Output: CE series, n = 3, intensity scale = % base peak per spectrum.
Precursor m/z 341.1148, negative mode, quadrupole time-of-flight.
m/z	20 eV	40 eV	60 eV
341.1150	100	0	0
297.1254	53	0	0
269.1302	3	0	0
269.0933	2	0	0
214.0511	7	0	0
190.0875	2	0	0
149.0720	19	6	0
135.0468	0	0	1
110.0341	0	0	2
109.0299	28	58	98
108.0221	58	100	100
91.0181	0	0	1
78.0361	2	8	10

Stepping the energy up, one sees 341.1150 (C18H17N2O5-) lose its lead to 108.0221 (C6H4O2-).
The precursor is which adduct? [M-H]-
Label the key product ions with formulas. 297.1254 C17H17N2O3-; 149.0720 C8H9N2O-; 109.0299 C6H5O2-; 108.0221 C6H4O2-
Formula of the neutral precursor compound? C18H18N2O5
Structure, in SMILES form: CCN(CC1COc2ccccc2O1)C(=O)c1ccc(C(=O)O)nc1
